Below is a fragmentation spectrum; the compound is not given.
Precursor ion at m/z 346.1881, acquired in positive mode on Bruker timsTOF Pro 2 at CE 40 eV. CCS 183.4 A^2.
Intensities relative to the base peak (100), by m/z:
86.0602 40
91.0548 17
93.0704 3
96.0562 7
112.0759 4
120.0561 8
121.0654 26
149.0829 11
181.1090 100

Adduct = [M+H]+
Precursor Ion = C17H24N5O3+
Fragments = 181.1090 C8H13N4O+; 121.0654 C8H9O+; 86.0602 C4H8NO+
Formula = C17H23N5O3
Groups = amide; methoxy; tertiary amine; benzene ring; pyrrolidine
Smiles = c1(OC)ccccc1CNC(=O)CN1CC(OC)CC1c1ncn[nH]1
Name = 2-[(2S,4R)-4-methoxy-2-(1H-1,2,4-triazol-5-yl)pyrrolidin-1-yl]-N-[(2-methoxyphenyl)methyl]acetamide
